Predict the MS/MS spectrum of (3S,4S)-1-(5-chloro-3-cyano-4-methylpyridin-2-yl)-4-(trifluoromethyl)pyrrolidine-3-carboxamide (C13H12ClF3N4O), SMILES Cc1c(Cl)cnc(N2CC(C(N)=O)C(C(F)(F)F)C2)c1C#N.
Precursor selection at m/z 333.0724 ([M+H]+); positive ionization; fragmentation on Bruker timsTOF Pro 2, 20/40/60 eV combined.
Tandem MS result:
316.047|1.000 / 333.074|0.508 / 298.036|0.273 / 151.007|0.157 / 248.040|0.157 / 180.034|0.141 / 228.034|0.116 / 268.046|0.110 / 296.040|0.100 / 276.034|0.087 / 288.052|0.063 / 123.996|0.045
